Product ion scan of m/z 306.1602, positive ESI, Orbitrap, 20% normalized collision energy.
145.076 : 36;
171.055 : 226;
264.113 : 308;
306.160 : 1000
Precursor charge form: [M+H]+
Neutral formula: C19H19N3O
Label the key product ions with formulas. 264.113 C16H14N3O+; 171.055 C10H7N2O+; 145.076 C9H9N2+
Precursor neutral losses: C3H6 (propene) to 264.113
Structure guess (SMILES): CC(C)c1cccc(NC(=O)c2ccc(-n3cccn3)cc2)c1
